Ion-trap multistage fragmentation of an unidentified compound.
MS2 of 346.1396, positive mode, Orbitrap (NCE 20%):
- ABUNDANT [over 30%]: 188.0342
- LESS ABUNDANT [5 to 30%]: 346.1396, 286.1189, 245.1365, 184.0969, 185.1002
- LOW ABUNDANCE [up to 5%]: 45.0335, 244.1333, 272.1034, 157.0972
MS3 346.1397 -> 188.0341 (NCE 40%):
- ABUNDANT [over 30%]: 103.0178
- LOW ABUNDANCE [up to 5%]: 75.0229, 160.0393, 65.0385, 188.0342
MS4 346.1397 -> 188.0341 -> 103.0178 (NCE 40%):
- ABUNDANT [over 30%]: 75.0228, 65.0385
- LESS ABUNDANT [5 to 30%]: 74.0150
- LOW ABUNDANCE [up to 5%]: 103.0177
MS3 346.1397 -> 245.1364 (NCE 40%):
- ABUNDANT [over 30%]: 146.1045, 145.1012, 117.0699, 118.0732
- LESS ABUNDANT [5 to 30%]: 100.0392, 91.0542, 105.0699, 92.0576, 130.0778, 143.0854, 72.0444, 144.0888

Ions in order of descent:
C17H20N3O5+ -(C7H14N2O2)-> C10H6NO3+ -(C3H3NO2)-> C7H3O+
{"adduct": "[M+H]+", "formula": "C17H19N3O5", "smiles": "COCC(=O)N1CCN(C(=O)c2ccc3c(c2)C(=O)N(C)C3=O)CC1"}
